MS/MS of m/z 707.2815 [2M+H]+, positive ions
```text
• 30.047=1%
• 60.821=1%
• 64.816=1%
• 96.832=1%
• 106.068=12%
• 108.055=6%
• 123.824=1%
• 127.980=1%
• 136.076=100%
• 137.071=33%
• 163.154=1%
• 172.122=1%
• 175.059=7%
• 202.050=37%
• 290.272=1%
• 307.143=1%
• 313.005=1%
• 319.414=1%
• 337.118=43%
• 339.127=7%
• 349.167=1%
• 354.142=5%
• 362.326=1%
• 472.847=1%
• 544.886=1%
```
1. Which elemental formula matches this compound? C19H19N3O4
2. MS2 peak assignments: 337.118 C19H17N2O4+, 202.050 C11H8NO3+, 137.071 C7H9N2O+, 136.076 C8H10NO+
3. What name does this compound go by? N-(4-carbamoylphenyl)-1-(3-methoxyphenyl)-5-oxopyrrolidine-3-carboxamide
4. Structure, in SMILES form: COc1cccc(N2CC(C(=O)Nc3ccc(C(N)=O)cc3)CC2=O)c1
5. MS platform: Bruker timsTOF Pro 2
6. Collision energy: 60 eV
7. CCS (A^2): 200.6
